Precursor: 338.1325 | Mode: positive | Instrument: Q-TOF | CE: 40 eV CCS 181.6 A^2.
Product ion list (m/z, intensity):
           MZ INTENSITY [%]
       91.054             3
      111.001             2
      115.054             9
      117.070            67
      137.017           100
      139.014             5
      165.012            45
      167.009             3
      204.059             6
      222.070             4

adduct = [M+H]+
fragments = 204.059 C10H10N3S+; 165.012 C7H5N2OS+; 137.017 C6H5N2S+; 117.070 C9H9+; 115.054 C9H7+
diagnostic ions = 91.054 = benzyl/tropylium
formula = C19H19N3OS
smiles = O=C(Cc1cn2ccsc2n1)N(C1CC1)C1CCc2ccccc21
